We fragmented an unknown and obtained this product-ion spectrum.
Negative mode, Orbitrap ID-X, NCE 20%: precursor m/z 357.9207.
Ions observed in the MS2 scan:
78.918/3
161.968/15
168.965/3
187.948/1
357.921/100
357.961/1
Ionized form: [M-H]-. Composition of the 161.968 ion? C4H4NO2S2-. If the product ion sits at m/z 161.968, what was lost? C8H5BrO. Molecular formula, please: C12H10BrNO3S2. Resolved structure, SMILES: O=C(Cc1ccc(Br)cc1)NS(=O)(=O)c1cccs1.
